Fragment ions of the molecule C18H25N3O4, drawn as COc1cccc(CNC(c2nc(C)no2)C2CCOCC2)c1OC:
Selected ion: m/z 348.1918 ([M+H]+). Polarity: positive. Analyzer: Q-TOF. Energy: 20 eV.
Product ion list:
ions = {136.053: 26, 151.076: (100, "C9H11O2+"), 264.160: (42, "C15H22NO3+"), 348.192: (5, "C18H26N3O4+")}
CCS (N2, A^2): 181.3
